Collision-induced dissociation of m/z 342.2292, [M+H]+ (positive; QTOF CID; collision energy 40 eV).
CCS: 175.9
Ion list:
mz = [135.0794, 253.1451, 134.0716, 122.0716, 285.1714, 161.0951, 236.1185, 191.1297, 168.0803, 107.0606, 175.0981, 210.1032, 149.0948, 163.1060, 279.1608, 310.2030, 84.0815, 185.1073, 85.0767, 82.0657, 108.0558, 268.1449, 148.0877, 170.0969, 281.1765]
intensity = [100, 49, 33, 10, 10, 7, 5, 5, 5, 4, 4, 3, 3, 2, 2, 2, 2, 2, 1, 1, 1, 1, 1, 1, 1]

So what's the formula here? C19H27N5O. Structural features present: methoxy, tertiary amine, aniline nitrogen, benzene ring, piperazine, pyrimidine. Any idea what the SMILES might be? COC(C)c1cccc(NCc2cnc(N3CCN(C)CC3)nc2)c1.
